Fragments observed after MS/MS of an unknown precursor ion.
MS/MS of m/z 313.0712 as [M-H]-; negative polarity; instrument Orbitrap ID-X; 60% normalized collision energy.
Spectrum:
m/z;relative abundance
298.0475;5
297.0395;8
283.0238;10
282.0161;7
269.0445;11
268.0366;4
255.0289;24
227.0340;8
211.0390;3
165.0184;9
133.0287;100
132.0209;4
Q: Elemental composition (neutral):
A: C17H14O6
Q: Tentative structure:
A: COc1cc(OC)c2c(=O)cc(-c3ccc(O)c(O)c3)oc2c1
Q: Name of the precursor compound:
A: 5,7-Dimethoxyluteolin
